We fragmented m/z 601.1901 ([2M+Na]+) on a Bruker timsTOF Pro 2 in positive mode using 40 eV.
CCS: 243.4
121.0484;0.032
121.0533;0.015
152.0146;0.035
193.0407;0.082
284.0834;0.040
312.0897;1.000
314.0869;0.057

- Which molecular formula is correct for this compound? C13H15N5OS
- Parent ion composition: C26H30N10NaO2S2+
- Main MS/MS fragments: 312.0897 C13H15N5NaOS+; 152.0146 C5H7NNaOS+
- Write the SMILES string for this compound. O=C(CSCc1nnnn1-c1ccccc1)NC1CC1
